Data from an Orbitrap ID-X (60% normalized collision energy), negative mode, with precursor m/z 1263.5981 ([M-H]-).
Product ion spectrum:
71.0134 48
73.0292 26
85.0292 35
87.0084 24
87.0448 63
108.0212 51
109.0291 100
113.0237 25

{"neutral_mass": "1264.6088", "precursor_ion": "C60H95O28-", "fragments": "113.0237 C5H5O3-, 87.0448 C4H7O2-, 85.0292 C4H5O2-, 73.0292 C3H5O2-, 71.0134 C3H3O2-", "formula": "C60H96O28", "class": "Terpene glycosides", "groups": "carboxylic acid, ester, alcohol, glycoside", "smiles": "CC(=O)OC1C(OC(=O)C(C)C)C2(CO)C(CC1(C)C)C1=CCC3C4(C)CCC(OC5OC(C)C(OC6OC(C(=O)O)C(O)C(OC7OC(CO)C(O)C(O)C7OC7OC(CO)C(O)C(O)C7O)C6O)C(O)C5O)C(C)(C)C4CCC3(C)C1(C)C(O)C2O"}
